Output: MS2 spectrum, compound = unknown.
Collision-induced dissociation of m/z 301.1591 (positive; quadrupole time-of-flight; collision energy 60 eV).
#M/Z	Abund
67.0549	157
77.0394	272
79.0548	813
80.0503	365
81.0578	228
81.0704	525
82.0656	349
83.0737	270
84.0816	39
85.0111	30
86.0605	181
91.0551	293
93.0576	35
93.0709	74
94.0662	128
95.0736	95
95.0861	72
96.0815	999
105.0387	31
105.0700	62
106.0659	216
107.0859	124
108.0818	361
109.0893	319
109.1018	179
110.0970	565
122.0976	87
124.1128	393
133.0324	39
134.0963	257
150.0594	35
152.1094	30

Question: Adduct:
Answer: [M+H]+
Question: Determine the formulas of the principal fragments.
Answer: 110.0970 C7H12N+; 96.0815 C6H10N+; 79.0548 C6H7+
Question: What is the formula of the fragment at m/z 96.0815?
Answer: C6H10N+
Question: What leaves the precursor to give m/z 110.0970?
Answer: C7H13NO3S
Question: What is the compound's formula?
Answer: C14H24N2O3S
Question: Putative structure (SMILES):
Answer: O=C(NCC1CCCS1(=O)=O)N1CCCC1C1CCC1
